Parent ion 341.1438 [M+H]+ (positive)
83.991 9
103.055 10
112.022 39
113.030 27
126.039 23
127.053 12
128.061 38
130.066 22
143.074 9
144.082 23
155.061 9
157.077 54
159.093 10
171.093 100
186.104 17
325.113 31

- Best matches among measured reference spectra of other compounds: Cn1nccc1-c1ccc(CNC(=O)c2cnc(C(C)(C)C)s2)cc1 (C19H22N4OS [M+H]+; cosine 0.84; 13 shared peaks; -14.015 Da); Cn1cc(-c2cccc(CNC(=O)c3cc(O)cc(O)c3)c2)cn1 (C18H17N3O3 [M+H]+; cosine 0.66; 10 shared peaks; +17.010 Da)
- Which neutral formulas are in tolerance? C18H20N4OS (+2.2 ppm), C12H22F2N4O3S (-4.5 ppm), C15H26F2O2S2 (+6.7 ppm), C10H18F6N4O2 (+9.2 ppm), C17H19F3N2O2 (-9.8 ppm); 59 CHNOPSFCl formulas within 10 ppm
- Give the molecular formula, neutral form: C18H20N4OS
- Fragment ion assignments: 171.093 C11H11N2+; 157.077 C10H9N2+; 112.022 C5H6NS+
- What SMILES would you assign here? CC(C)c1ncc(C(=O)NCc2ccc(-c3ccnn3C)cc2)s1
- MS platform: Bruker timsTOF Pro 2
- Energy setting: 60 eV
- Collision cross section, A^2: 197.9
